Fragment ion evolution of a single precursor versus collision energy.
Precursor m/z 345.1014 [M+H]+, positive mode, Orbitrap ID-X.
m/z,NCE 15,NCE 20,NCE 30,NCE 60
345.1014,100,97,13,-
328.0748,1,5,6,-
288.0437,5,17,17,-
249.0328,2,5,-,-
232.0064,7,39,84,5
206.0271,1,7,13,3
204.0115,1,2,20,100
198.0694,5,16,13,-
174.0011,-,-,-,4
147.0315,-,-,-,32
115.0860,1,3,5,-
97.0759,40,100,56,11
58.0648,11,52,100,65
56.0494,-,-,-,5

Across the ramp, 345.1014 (C16H17N4O3S+) is the base peak at the low end and 204.0115 (C10H6NO2S+) at the high end.
Fragment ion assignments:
288.0437 C13H10N3O3S+; 206.0271 C10H8NO2S+; 204.0115 C10H6NO2S+; 58.0648 C3H8N+
What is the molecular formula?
C16H16N4O3S
What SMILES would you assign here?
CNC(C)Cc1noc(-c2cnc(-c3ccc4c(c3)OCO4)s2)n1
